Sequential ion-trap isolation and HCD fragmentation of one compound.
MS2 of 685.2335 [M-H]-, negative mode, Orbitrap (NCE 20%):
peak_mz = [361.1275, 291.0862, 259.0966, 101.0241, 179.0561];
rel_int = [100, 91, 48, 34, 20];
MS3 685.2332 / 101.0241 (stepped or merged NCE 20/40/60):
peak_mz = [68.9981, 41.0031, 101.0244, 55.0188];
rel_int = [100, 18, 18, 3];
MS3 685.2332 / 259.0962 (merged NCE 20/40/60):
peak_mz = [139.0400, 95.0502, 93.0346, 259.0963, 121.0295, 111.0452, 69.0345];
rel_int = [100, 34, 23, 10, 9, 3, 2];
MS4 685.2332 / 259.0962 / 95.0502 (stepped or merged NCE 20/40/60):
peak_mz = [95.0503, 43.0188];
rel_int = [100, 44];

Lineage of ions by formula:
C31H41O17-, minus C27H36O14 gives C4H5O3-
C31H41O17-, minus C16H26O13 gives C15H15O4-, minus C9H8O3 gives C6H7O-
Formula: C31H42O17
Np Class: Terpenoids > Monoterpenoids > Secoiridoid monoterpenoids
Smiles: CC=C1C(OC2OC(COC3OC(CO)C(O)C(O)C3O)C(O)C(O)C2O)OC=C(C(=O)OC)C1CC(=O)OCCc1ccc(O)cc1
Name: Excelside b
Main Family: Oleaceae
